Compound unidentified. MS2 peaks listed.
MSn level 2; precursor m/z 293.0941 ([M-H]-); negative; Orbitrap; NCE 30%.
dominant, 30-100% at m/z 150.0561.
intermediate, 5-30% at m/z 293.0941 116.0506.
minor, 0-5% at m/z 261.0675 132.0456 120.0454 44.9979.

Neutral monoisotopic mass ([M-H]-): 293.0941 + 1.0073 = 294.1014 Da
Even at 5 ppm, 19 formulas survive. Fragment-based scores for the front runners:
C14H15FN2O4 -0.7 ppm, 100%
C10H14N8OS +0.8 ppm, 99%
C8H16FN6O3P +2.8 ppm, 100%
C17H14N2O3 +3.2 ppm, 100%
Coverage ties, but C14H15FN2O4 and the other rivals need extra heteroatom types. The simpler C17H14N2O3 is right (+3.2 ppm; RDBE 12).
With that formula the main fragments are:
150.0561 C8H8NO2-, loss of C9H5NO
116.0506 C8H6N-, loss of C9H7NO3
Proposed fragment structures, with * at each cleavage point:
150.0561 *Nc1ccccc1C(=O)OC
116.0506 *c1c[nH]c2ccccc12
Spectrum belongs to Cephalandole B (C17H14N2O3); structure given as COC(=O)c1ccccc1NC(=O)c1c[nH]c2ccccc12.
Be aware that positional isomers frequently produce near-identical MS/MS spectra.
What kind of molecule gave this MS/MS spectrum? Benzenoids / Benzene and substituted derivatives
